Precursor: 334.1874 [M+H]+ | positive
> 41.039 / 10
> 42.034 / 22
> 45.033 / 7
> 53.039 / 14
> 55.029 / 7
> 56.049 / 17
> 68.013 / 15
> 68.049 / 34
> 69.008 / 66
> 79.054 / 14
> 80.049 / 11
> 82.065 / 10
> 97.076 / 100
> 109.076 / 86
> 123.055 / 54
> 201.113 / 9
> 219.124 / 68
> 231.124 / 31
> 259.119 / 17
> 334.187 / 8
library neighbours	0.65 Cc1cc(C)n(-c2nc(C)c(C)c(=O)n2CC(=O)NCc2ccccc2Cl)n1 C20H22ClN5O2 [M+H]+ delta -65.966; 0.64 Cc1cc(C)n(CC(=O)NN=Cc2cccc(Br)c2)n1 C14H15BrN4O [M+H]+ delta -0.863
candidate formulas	C16H23N5O3 (+0.1 ppm), C10H24N9O2P (+3.2 ppm), C13H24FN5O4 (-3.3 ppm), C11H23F4N5O2 (+4.0 ppm), C14H28N3O4P (-4.9 ppm); 13 CHNOPSFCl formulas within 5 ppm
formula	C16H23N5O3
smiles	c1c(CC)nc(-n2nc(C)cc2C)n(CC(=O)NCCOC)c1=O
instrument	Orbitrap ID-X, MSn scans merged into one pseudo-MS2
collision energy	merged NCE 20/30/40/45/60
